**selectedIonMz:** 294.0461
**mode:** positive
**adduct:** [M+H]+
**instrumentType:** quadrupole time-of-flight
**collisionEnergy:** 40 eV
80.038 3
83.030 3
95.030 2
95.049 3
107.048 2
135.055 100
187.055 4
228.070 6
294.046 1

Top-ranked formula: C11H8FN5O2S
Propose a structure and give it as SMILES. O=S(=O)(Nc1nc2ncccn2n1)c1cccc(F)c1
